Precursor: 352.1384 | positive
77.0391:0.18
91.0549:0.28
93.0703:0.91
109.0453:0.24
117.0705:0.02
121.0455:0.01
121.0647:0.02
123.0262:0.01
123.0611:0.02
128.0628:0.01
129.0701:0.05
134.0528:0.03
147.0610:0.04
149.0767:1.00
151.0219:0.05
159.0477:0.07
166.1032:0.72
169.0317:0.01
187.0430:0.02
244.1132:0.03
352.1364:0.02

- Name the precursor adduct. [M+H]+
- Enter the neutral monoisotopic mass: 351.1304
- Candidate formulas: C8H18ClF4N9 (+0.4 ppm), C18H22FNO3S (+1.9 ppm), C8H20F3N7O3S (+3.1 ppm), C13H23ClFN5OS (+4.4 ppm), C16H21F4NOS (+8.9 ppm); 66 CHNOPSFCl formulas within 10 ppm
- What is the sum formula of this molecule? C18H22FNO3S
- Give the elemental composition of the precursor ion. C18H23FNO3S+
- Major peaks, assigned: 166.1032 C10H13FN+; 149.0767 C10H10F+; 93.0703 C7H9+
- Any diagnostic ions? 109.0453 = fluorobenzyl, 77.0391 = phenyl
- Predicted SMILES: O=C(C1CC12CCS(=O)(=O)CC2)N1CC(Cc2ccccc2F)C1
- Record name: 1-{3-[(2-fluorophenyl)methyl]azetidine-1-carbonyl}-6lambda6-thiaspiro[2.5]octane-6,6-dione
- Instrument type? Bruker timsTOF Pro 2
- Energy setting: 40 eV
- CCS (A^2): 178.3
